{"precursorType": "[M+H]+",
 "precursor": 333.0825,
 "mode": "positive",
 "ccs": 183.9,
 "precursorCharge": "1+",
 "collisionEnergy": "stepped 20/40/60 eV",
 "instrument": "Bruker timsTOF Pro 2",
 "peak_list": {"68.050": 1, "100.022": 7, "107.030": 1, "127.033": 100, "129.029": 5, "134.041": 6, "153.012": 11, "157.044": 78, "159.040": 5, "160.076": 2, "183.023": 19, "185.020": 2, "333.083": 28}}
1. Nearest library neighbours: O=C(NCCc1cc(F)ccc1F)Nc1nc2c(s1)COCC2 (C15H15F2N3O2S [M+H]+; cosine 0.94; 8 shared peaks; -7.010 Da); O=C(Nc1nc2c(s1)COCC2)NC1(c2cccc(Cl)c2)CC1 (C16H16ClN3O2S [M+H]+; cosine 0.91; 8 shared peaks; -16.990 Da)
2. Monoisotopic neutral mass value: 332.0743
3. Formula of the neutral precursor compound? C15H13FN4O2S
4. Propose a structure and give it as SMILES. N#Cc1ccc(F)c(CNC(=O)Nc2nc3c(s2)COCC3)c1
5. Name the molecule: 1-[(5-cyano-2-fluorophenyl)methyl]-3-{4H,6H,7H-pyrano[4,3-d][1,3]thiazol-2-yl}urea
